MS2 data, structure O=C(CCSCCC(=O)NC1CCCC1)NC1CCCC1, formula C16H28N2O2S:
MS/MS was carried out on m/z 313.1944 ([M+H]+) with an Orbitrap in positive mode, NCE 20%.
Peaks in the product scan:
72.044, 2 C3H6NO+;
86.096, 15 C5H12N+;
140.107, 81 C8H14NO+;
143.016, 7 C6H7O2S+;
156.084, 2 C8H14NS+;
174.095, 43 C8H16NOS+;
227.121, 25 C11H19N2OS+;
228.105, 86 C11H18NO2S+;
313.194, 100 C16H29N2O2S+
